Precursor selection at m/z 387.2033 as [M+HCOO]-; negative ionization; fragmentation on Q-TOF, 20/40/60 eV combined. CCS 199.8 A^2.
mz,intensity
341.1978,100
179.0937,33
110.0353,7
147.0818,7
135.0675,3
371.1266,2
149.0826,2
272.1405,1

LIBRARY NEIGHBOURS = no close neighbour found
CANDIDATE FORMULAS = C16H30ClF3N2 (+0.4 ppm), C19H26N4O2 (-1.4 ppm), C12H31FN6S2 (+4.5 ppm), C14H32ClFN4S (+9.0 ppm); 33 CHNOPSFCl formulas within 10 ppm
FORMULA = C19H26N4O2
SMILES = CC(CO)(CNc1cc(N2CCOCC2)ncn1)Cc1ccccc1
